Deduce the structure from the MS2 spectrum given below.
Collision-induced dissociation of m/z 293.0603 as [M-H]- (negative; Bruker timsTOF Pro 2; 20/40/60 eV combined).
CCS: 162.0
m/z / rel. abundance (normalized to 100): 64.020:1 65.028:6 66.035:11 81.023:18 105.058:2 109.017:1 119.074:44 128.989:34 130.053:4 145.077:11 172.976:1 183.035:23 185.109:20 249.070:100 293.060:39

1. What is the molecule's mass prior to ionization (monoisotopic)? 294.0674
2. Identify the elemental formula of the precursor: C13H13N2O4S-
3. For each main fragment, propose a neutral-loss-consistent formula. 249.070 C12H13N2O2S-, 128.989 C4H3NO2S-, 119.074 C8H9N-
4. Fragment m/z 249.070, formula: C12H13N2O2S-
5. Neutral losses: CO2 (carbon dioxide) to 249.070
6. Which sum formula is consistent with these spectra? C13H14N2O4S
7. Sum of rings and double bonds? 8
8. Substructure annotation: carboxylic acid; aniline nitrogen; sulfonamide; benzene ring
9. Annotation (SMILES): CCc1cccc(NS(=O)(=O)c2c[nH]c(C(=O)O)c2)c1
